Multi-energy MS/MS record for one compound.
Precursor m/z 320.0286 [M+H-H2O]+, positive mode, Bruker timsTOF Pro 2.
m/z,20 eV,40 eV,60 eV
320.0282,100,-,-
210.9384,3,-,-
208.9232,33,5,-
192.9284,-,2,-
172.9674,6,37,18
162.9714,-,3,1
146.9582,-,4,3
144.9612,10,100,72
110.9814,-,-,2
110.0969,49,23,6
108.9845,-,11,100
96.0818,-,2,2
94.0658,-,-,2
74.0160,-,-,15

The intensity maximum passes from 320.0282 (C13H16Cl2NO2S+) at low energy to 108.9845 (C6H2Cl+) at high energy.
For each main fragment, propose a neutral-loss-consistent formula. 208.9232 C6H3Cl2O2S+, 144.9612 C6H3Cl2+, 110.0969 C7H12N+, 108.9845 C6H2Cl+, 74.0160 C6H2+
What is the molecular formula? C13H17Cl2NO3S
Structure, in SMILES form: CC(C)(O)C1CCCN1S(=O)(=O)c1ccc(Cl)c(Cl)c1
